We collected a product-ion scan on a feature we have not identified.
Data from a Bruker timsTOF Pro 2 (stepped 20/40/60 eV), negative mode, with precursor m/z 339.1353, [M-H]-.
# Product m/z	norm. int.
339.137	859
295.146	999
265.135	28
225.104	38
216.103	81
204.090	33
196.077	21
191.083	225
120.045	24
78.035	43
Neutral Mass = 340.1423
Precursor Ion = C19H19N2O4-
Neutral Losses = CO2 (carbon dioxide) to 295.146
Formula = C19H20N2O4
Groups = carboxylic acid, amide, benzene ring, pyridine
Name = 5-[(oxolan-3-yl)(2-phenylethyl)carbamoyl]pyridine-2-carboxylic acid
Smiles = C1OCCC1N(CCc1ccccc1)C(=O)c1ccc(C(=O)O)nc1
